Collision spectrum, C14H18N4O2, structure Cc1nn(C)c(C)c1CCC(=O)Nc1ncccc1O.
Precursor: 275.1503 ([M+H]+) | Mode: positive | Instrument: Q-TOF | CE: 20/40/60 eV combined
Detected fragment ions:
111.056 100, 123.093 96, 165.103 50, 275.151 30, 111.093 11, 94.029 8, 93.046 6, 165.066 4
CCS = 156.3
